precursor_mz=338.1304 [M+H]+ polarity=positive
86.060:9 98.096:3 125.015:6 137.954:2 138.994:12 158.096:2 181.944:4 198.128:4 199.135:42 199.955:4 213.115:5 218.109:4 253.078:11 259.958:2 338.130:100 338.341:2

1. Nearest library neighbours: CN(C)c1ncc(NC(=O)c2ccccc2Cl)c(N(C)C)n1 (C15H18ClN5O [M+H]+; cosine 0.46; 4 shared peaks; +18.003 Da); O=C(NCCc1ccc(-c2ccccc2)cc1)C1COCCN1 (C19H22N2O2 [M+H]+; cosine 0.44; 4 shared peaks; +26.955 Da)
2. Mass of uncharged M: 337.1233
3. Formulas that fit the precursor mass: C21H20ClNO (-0.6 ppm), C14H19F4N3S (-1.4 ppm), C12H24N3O4PS (+1.8 ppm), C14H17ClFN7 (+3.9 ppm); 32 CHNOPSFCl formulas within 5 ppm
4. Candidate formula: C21H20ClNO
5. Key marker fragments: 125.015 = chlorobenzyl
6. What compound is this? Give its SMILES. O=C(C1=C(N2CCCC2)CCc2ccccc21)c1ccccc1Cl
7. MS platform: Orbitrap ID-X
8. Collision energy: merged NCE 20/30
